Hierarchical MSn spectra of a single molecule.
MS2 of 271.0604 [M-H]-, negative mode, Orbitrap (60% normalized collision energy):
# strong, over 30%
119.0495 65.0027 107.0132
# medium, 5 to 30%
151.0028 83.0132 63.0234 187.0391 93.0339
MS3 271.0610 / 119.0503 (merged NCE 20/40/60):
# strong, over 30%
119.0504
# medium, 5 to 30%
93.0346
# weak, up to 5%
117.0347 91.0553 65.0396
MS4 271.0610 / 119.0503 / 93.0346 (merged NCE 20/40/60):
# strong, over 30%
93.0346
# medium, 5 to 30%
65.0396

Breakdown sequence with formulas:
C15H11O5-, minus C7H4O4 gives C8H7O-, minus C2H2 gives C6H5O-
Q: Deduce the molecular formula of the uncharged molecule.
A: C15H12O5
Q: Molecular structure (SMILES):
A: O=C(C=Cc1ccc(O)cc1)c1c(O)cc(O)cc1O
Q: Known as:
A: naringenin chalcone
